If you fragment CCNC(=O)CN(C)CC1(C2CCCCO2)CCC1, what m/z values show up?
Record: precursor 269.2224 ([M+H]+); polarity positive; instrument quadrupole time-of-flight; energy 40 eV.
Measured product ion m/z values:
69.071	100	C5H9+
93.070	58	C7H9+
79.055	45	C6H7+
77.039	37	C6H5+
196.170	35	C12H22NO+
91.055	30	C7H7+
107.086	29	C8H11+
85.065	26	C5H9O+
81.070	22	C6H9+
67.055	21	C5H7+
129.102	18	C6H13N2O+
97.065	15	C6H9O+
110.097	14	C7H12N+
153.128	12	C10H17O+
111.080	10	C7H11O+
124.112	10	C8H14N+
109.101	8	C8H13+
135.117	7	C10H15+
95.086	7	C7H11+
105.069	6	C8H9+
CCS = 165.3
